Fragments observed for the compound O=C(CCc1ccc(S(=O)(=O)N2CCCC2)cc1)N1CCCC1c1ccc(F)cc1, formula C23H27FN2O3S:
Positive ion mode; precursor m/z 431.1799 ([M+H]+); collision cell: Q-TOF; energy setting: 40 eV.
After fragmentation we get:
312.1412 27
266.0853 22 C13H16NO3S+
237.1088 24
166.1037 30 C10H13FN+
160.1130 14
149.0768 100 C10H10F+
134.0278 14 C4H8NO2S+
109.0456 16 C7H6F+
Collision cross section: 196.7
